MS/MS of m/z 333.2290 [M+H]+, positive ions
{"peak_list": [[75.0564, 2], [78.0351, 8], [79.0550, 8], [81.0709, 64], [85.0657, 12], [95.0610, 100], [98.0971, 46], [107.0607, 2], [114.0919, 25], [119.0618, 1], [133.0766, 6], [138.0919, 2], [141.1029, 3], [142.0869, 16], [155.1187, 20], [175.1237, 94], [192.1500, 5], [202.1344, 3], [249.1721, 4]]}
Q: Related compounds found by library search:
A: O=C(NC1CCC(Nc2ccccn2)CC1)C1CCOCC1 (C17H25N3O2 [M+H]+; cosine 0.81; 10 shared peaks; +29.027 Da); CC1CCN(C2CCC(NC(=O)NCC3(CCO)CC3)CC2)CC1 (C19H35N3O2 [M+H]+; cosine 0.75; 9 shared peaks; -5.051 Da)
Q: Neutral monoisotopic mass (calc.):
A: 332.2212
Q: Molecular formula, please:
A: C18H28N4O2
Q: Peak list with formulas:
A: 175.1237 C11H15N2+; 155.1187 C8H15N2O+; 142.0869 C7H12NO2+; 114.0919 C6H12NO+; 98.0971 C6H12N+; 95.0610 C5H7N2+; 85.0657 C5H9O+; 81.0709 C6H9+
Q: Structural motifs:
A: amide; pyridine
Q: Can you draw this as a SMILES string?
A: CC(C)(C)C(=O)NCC(=O)NC1CCC(Nc2ccccn2)CC1
Q: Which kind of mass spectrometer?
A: Bruker timsTOF Pro 2
Q: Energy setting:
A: 40 eV
Q: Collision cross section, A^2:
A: 178.4
